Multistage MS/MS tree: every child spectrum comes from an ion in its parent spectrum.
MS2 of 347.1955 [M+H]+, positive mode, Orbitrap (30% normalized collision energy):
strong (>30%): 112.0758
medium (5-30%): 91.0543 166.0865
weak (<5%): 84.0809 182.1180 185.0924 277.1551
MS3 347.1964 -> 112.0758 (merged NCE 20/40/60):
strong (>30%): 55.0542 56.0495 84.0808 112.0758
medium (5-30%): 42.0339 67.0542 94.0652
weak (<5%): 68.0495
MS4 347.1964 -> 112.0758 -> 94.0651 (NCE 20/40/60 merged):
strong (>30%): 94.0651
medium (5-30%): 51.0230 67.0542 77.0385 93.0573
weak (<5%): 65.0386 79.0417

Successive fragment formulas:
C19H27N2O4+ -(C13H17NO3)-> C6H10NO+ -(H2O)-> C6H8N+
Elemental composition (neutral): C19H26N2O4
Assigned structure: CC(C)C(=O)N1CCC(C(=O)N(CC(=O)O)Cc2ccccc2)CC1
